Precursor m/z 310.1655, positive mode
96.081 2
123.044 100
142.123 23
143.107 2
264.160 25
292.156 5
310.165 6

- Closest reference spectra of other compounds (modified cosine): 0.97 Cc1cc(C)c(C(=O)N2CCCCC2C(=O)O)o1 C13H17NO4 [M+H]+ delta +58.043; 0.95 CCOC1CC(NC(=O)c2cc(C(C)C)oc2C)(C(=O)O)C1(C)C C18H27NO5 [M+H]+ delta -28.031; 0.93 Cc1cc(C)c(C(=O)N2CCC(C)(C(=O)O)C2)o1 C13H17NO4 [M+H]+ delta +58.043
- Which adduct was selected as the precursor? [M+H]+
- Give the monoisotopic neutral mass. 309.1576
- Provide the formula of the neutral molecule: C16H23NO5
- Losses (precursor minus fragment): H2O (water) to 292.156, CH2O2 (formic acid (or H2O + CO)) to 264.160
- What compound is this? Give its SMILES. CCOC1CC(NC(=O)c2ccoc2CC)(C(=O)O)C1(C)C
- Instrument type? Bruker timsTOF Pro 2
- CE: 20 eV
- CCS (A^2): 169.8
